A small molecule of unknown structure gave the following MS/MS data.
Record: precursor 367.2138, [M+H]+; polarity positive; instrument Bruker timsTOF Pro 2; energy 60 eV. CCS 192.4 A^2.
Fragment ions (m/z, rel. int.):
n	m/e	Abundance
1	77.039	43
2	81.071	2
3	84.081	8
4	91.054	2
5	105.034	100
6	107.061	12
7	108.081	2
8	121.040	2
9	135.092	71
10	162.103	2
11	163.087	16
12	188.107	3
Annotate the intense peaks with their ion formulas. 163.087 C9H11N2O+, 135.092 C8H11N2+, 107.061 C6H7N2+, 105.034 C7H5O+, 77.039 C6H5+
Product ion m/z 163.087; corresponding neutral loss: C12H16N2O
Molecular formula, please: C21H26N4O2
Count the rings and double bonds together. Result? 11
What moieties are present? amide; benzene ring; piperidine; pyrazole
Top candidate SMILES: O=C(Cc1n[nH]c2c1CCCC2)NC1CCCN(C(=O)c2ccccc2)C1
